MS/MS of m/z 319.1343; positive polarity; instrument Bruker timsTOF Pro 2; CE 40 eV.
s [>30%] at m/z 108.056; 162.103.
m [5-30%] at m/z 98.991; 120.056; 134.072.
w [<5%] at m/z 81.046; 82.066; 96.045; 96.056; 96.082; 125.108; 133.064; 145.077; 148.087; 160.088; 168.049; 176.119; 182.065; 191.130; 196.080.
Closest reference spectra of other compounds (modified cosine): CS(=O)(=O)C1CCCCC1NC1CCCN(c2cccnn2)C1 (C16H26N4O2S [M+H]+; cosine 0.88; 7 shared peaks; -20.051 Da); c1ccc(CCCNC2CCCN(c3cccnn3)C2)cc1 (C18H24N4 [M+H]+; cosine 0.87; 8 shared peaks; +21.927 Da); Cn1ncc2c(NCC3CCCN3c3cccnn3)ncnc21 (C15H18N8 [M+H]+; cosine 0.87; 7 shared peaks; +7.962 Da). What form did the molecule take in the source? [M+H]+. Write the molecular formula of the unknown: C14H18N6OS. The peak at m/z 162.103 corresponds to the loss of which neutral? C5H7N3OS. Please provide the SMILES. Cc1nnsc1C(=O)N(C)CC1CCCN1c1cccnn1.
